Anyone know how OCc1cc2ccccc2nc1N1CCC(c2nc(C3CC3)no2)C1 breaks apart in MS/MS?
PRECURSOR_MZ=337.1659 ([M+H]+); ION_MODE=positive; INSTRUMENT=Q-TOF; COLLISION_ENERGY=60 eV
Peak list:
strong (>30%): 115.055 116.052 140.050 142.066 194.085 209.108
medium (5-30%): 167.074
CCS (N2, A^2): 180.2
